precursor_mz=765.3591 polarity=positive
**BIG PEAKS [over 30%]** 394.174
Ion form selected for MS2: [2M+Na]+. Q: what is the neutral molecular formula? C20H25N3O4. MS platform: Bruker timsTOF Pro 2. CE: stepped 20/40/60 eV. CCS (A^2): 291.0.
